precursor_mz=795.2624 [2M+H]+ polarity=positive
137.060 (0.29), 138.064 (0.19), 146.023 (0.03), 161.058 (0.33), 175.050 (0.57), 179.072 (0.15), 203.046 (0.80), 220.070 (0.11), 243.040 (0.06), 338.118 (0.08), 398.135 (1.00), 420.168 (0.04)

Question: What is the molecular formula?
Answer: C20H19N3O6
Question: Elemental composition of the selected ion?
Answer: C40H39N6O12+
Question: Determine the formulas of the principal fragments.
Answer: 398.135 C20H20N3O6+; 220.070 C10H10N3O3+; 203.046 C10H7N2O3+; 179.072 C10H11O3+; 175.050 C9H7N2O2+; 146.023 C8H4NO2+; 137.060 C8H9O2+
Question: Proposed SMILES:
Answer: COc1cccc(C(CC(=O)O)NC(=O)Cn2c(=O)[nH]c3ccccc3c2=O)c1
Question: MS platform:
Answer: Bruker timsTOF Pro 2
Question: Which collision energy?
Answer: stepped 20/40/60 eV
Question: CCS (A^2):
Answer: 280.5
